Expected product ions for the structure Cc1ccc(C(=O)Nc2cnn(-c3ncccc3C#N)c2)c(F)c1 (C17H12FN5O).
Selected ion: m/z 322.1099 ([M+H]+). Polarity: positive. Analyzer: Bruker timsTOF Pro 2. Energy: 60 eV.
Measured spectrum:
abundant, above 30% of base peak:
83.030,109.046 [C7H6F+],137.041 [C8H6FO+]
less abundant, 5-30%:
89.040
low abundance, below 5%:
103.030
